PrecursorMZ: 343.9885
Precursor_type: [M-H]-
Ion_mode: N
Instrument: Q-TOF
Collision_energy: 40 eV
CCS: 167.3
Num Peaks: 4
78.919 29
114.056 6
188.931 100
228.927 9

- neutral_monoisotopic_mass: 344.9960
- Molecular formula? C11H12BrN3O5
- What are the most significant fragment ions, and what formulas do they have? 228.927 C6H2BrN2O3-, 188.931 C4H2BrN2O2-, 78.919 Br-
- Canonical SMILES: O=C(O)C1CCCN1C(=O)Cn1cc(Br)c(=O)[nH]c1=O
- Compound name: (2R)-1-[2-(5-bromo-2,4-dioxo-1,2,3,4-tetrahydropyrimidin-1-yl)acetyl]pyrrolidine-2-carboxylic acid
